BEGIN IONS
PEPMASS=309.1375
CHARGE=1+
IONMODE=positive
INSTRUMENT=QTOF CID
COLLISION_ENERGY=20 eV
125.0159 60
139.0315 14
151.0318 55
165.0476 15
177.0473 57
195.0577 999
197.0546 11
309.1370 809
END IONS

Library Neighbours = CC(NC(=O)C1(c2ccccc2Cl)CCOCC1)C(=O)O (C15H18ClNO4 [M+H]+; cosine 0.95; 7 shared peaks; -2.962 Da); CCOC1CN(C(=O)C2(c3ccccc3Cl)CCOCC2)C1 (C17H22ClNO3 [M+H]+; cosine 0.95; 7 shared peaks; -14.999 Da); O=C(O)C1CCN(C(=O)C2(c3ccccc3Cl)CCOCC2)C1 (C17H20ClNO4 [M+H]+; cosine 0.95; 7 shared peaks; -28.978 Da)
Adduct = [M+H]+
Neutral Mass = 308.1292
Candidate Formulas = C14H20N4O2S (-1.5 ppm), C14H26ClO3P (-1.9 ppm), C16H21ClN2O2 (+3.5 ppm), C15H21N2O3P (+4.0 ppm); 36 CHNOPSFCl formulas within 10 ppm
Formula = C16H21ClN2O2
Fragments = 195.0577 C11H12ClO+; 177.0473 C11H10Cl+; 151.0318 C9H8Cl+; 125.0159 C7H6Cl+
Diagnostic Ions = 125.0159 = chlorobenzyl
Groups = amide, primary amine, benzene ring, pyrrolidine, aryl chloride
Smiles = NC1CCN(C(=O)C2(c3ccccc3Cl)CCOCC2)C1
